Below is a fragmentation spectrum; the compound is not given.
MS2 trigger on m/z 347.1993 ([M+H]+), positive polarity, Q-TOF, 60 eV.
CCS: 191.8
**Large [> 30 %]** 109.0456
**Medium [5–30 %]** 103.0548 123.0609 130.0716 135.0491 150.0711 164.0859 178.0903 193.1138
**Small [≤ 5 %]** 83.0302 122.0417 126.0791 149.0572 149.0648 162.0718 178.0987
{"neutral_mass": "346.1917", "precursor_ion": "C17H24FN6O+", "diagnostic_ions": "109.0456 = fluorobenzyl", "formula": "C17H23FN6O", "rdbe": "9", "smiles": "CC(C)(C)n1nnnc1CN1CCN(Cc2cccc(F)c2)C(=O)C1"}
